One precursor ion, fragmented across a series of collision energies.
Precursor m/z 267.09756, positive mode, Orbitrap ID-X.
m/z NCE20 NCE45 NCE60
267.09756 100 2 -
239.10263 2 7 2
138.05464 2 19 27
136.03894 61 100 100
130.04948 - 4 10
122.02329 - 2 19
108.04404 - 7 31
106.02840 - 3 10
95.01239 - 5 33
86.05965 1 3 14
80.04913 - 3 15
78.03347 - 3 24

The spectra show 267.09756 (C12H15N2O5+) as the strongest signal at low energy, with 136.03894 (C7H6NO2+) taking its place at high energy.
adduct: [M+H]+
fragments: 138.05464 C7H8NO2+; 136.03894 C7H6NO2+; 130.04948 C5H8NO3+; 122.02329 C6H4NO2+; 108.04404 C6H6NO+; 106.02840 C6H4NO+; 95.01239 C5H3O2+; 86.05965 C4H8NO+
formula: C12H14N2O5
smiles: COc1ccc(C(=O)N2CCOC(C(=O)O)C2)cn1
